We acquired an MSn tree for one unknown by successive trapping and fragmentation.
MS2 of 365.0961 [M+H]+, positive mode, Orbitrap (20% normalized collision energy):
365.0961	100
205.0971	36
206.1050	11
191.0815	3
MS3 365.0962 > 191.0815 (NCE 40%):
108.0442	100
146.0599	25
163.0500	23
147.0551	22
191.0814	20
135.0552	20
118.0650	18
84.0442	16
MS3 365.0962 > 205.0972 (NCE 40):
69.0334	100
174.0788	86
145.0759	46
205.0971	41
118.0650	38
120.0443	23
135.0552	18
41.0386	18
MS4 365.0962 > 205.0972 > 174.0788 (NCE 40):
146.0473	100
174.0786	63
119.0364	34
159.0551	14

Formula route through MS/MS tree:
C17H18FN2O4S+ -(C7H7FO2S)-> C10H11N2O2+
C17H18FN2O4S+ -(C6H5FO2S)-> C11H13N2O2+ -(CH3O)-> C10H10N2O+
FORMULA	C17H17FN2O4S
SMILES	COc1ccc(NS(=O)(=O)c2ccccc2F)cc1N1CCCC1=O
